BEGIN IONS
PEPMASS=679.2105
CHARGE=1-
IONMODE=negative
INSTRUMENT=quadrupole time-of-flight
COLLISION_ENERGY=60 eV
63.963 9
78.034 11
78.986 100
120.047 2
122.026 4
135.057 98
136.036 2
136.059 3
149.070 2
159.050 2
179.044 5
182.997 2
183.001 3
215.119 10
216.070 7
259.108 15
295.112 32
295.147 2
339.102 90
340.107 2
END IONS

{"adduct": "[2M-H]-", "formula": "C15H20N2O5S", "precursor_ion": "C30H39N4O10S2-", "fragments": "339.102 C15H19N2O5S-; 295.112 C14H19N2O3S-; 216.070 C9H14NO3S-; 215.119 C13H15N2O-; 135.057 C7H7N2O-; 78.986 CH3O2S-; 78.034 C5H4N-; 63.963 O2S-", "smiles": "c1cc(C(=O)N(C)C2CCCCC2S(C)(=O)=O)cnc1C(=O)O", "name": "5-[(2-methanesulfonylcyclohexyl)(methyl)carbamoyl]pyridine-2-carboxylic acid"}
